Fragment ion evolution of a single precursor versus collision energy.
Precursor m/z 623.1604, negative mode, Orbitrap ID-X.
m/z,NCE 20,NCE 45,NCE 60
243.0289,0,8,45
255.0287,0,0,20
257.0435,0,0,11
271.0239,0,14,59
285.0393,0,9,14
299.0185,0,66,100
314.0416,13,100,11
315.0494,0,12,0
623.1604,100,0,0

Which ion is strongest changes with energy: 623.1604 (C28H31O16-) at the low end, 299.0185 (C15H7O7-) at the high end.
Give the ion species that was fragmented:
[M-H]-
Q: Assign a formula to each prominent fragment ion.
315.0494 C16H11O7-, 314.0416 C16H10O7-, 299.0185 C15H7O7-, 285.0393 C15H9O6-, 271.0239 C14H7O6-, 257.0435 C14H9O5-, 255.0287 C14H7O5-
Molecular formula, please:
C28H32O16
Natural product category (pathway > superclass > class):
Shikimates and Phenylpropanoids; Flavonoids
SMILES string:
c12c(O)cc(O)cc1oc(-c1ccc(O)c(OC)c1)c(OC1OC(CO)C(O)C(O)C1OC1OC(C)C(O)C(O)C1O)c2=O
Which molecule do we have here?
Isorhamnetin 3-neohesperidoside
